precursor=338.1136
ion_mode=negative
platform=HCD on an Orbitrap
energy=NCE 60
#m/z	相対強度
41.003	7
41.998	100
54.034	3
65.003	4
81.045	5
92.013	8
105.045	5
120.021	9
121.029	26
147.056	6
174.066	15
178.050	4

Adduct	[M-H]-
Formula	C18H17N3O4
Smiles	COC(=O)c1ccc(C(=O)NCc2ccc(-c3ccnn3C)o2)cc1
